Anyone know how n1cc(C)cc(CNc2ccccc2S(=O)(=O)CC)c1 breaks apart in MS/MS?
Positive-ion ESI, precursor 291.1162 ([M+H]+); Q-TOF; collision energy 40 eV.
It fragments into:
{77.039, 25}
{79.055, 25}
{92.050, 3}
{94.065, 4}
{106.066, 100}
{107.073, 34}
{121.076, 3}
{122.060, 2}
{180.081, 3}
{181.088, 2}
{182.094, 4}
{183.092, 5}
{197.108, 20}
Collision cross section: 165.1
